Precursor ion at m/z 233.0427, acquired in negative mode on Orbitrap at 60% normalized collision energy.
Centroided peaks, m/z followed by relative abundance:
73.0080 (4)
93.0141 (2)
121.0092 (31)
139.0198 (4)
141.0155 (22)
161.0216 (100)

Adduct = [M-H]-
Formula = C10H9F3O3
Name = 2-[4-(trifluoromethyl)phenoxy]propanoic Acid
Smiles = CC(Oc1ccc(C(F)(F)F)cc1)C(=O)O
